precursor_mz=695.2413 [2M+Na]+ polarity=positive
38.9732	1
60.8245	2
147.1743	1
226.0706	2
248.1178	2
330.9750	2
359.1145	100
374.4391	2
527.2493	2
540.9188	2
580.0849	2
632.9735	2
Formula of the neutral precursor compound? C15H20N4O3S. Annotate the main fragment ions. 359.1145 C15H20N4NaO3S+. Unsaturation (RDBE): 8. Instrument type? Bruker timsTOF Pro 2. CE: 60 eV. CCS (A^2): 265.1.
